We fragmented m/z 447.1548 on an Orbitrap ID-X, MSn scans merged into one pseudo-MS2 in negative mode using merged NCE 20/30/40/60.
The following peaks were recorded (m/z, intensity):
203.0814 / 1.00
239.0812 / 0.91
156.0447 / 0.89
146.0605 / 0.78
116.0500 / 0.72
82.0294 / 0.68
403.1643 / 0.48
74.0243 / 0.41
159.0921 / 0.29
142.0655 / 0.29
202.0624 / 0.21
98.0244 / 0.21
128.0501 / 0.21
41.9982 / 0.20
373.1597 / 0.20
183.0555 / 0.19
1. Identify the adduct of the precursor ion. [M-H]-
2. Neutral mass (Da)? 448.1634
3. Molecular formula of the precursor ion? C25H23N2O6-
4. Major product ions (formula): 403.1643 C24H23N2O4-; 203.0814 C11H11N2O2-; 116.0500 C8H6N-; 82.0294 C4H4NO-; 74.0243 C2H4NO2-
5. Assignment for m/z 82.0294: C4H4NO-
6. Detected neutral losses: CO2 (carbon dioxide) to 403.1643
7. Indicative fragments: 74.0243 = glycinate; 41.9982 = cyanate
8. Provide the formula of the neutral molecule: C25H24N2O6
9. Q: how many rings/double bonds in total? 15
10. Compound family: Organic acids and derivatives / Carboxylic acids and derivatives
11. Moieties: carboxylic acid; amide; methoxy; benzene ring; indole
12. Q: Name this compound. EiM07-29535
13. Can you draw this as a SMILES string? COc1cc(C)cc2oc(=O)c(CC(=O)NC(Cc3c[nH]c4ccccc34)C(=O)O)c(C)c12
